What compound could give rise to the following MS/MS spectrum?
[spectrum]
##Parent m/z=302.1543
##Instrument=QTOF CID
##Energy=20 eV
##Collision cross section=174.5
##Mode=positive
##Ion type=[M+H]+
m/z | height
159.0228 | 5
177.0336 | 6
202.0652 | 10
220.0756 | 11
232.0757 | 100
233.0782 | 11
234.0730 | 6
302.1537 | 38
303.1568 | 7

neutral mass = 301.1460
precursor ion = C13H24N3O3S+
fragments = 232.0757 C8H14N3O3S+; 220.0756 C7H14N3O3S+; 202.0652 C7H12N3O2S+
formula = C13H23N3O3S
rdbe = 4
groups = sulfonamide, morpholine, imidazole
smiles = CCn1cnc(S(=O)(=O)N2CCOC(C(C)(C)C)C2)c1
